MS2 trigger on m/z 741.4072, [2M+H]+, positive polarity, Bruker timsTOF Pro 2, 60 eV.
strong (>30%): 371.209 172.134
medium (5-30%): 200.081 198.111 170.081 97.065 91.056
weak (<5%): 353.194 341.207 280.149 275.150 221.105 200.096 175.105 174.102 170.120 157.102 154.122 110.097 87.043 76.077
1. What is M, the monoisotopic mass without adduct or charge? 370.2005
2. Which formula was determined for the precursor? C40H53N8O6+
3. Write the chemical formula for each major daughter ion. 371.209 C20H27N4O3+, 174.102 C10H12N3+, 172.134 C9H18NO2+, 170.081 C8H12NO3+, 110.097 C7H12N+, 97.065 C6H9O+, 91.056 C7H7+
4. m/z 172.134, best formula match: C9H18NO2+
5. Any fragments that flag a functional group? 91.056 = benzyl/tropylium
6. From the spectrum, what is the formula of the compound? C20H26N4O3
7. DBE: 10
8. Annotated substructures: urea; benzene ring; morpholine; pyrazole
9. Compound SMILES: c1ccccc1Cn1cc(NC(=O)N2CC(C)OC3(CCOCC3)C2)cn1
